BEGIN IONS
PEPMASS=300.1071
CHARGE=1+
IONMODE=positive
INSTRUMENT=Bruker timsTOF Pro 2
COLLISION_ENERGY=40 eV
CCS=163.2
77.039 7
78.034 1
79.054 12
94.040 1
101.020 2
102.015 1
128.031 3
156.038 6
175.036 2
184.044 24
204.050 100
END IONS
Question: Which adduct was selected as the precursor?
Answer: [M+H]+
Question: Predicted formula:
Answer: C12H12F3N5O
Question: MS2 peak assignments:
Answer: 204.050 C6H5F3N5+; 79.054 C6H7+; 77.039 C6H5+
Question: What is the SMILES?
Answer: OCC1C=CC(Nc2ccc3nnc(C(F)(F)F)n3n2)C1
